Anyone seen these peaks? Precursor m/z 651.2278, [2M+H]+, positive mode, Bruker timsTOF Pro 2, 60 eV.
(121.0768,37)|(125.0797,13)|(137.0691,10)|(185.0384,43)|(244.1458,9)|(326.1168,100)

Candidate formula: C14H19N3O4S. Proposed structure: CN(C)c1ccc(S(=O)(=O)N2C3CCC2C(C(=O)O)C3)cn1.
